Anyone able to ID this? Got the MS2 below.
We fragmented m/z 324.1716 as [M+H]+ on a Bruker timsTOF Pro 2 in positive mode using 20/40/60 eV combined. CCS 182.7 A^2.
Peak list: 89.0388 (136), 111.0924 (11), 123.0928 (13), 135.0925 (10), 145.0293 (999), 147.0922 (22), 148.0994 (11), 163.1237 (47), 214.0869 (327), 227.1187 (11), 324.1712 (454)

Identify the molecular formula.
C19H21N3O2
Canonical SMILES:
Cc1nn(C)c(C)c1C1CCCN1C(=O)c1cc2ccccc2o1
What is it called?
4-[1-(1-benzofuran-2-carbonyl)pyrrolidin-2-yl]-1,3,5-trimethyl-1H-pyrazole
